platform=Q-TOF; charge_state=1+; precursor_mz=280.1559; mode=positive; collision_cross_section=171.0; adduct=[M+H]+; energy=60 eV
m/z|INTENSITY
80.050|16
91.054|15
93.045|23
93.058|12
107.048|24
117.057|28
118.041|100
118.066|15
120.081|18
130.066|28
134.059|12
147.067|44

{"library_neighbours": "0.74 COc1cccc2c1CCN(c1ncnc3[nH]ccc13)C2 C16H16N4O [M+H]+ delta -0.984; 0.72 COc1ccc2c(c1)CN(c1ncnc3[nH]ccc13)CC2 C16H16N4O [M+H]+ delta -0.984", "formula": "C16H17N5", "groups": "pyridine, piperidine, pyrimidine", "smiles": "c1cc(C2CCN(c3ncnc4[nH]ccc34)CC2)ccn1", "name": "4-(1-{7H-pyrrolo[2,3-d]pyrimidin-4-yl}piperidin-4-yl)pyridine"}
